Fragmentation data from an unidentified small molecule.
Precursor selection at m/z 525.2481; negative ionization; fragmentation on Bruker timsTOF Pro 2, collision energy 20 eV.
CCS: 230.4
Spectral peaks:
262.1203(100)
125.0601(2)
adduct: [2M-H]-
formula: C13H17N3O3
smiles: O=C(Nc1cccnc1)NC1CCC(C(=O)O)CC1
